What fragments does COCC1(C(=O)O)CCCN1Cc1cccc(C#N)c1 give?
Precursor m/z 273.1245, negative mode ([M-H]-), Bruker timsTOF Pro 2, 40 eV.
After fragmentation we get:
| Mass | Abund |
| --- | --- |
| 102.035 | 1.00 |
| 116.050 | 0.16 |
| 115.043 | 0.10 |
| 197.106 | 0.02 |
Collision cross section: 167.6
